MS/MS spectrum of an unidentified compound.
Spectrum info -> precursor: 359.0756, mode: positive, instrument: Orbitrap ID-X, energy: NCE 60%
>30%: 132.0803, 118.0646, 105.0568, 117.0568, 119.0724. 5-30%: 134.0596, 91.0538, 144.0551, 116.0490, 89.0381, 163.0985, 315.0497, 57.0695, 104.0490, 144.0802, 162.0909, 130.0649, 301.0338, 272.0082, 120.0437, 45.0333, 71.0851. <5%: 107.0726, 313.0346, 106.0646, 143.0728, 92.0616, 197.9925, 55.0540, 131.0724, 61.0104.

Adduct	[M+H]+
Neutral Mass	358.0696
Precursor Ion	C16H15ClF3N2O2+
Fragments	132.0803 C9H10N+, 119.0724 C8H9N+, 118.0646 C8H8N+, 117.0568 C8H7N+, 105.0568 C7H7N+
Formula	C16H14ClF3N2O2
Rdbe	9
Groups	aniline nitrogen; benzene ring; pyridine; morpholine; trifluoromethyl; aryl chloride
Smiles	FC(F)(F)c1cnc(Oc2ccc(N3CCOCC3)cc2)c(Cl)c1
